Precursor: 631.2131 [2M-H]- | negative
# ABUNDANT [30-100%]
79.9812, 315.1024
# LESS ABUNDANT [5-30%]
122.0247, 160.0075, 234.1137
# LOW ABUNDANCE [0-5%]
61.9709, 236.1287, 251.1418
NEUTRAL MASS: 316.1093
FORMULA: C13H20N2O5S
FRAGMENTS: 234.1137 C13H16NO3-; 160.0075 C5H6NO3S-; 122.0247 C6H4NO2-; 79.9812 H2NO2S-
SMILES: CCC1(NC(=O)c2cc(S(N)(=O)=O)c(C)o2)CCOCC1
INSTRUMENT: Bruker timsTOF Pro 2
COLLISION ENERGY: 60 eV
CCS: 240.1
